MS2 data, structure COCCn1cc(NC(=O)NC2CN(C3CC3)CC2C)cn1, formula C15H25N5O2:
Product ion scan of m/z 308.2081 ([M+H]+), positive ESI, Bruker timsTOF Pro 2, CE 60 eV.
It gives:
67.0416 12
68.0497 11
70.0654 12
79.0548 23
80.0498 32
82.0655 97
84.0813 24
94.0658 87
108.0815 28
109.0896 43
122.0969 19
124.1128 100
140.0822 16
167.1190 15
CCS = 176.6
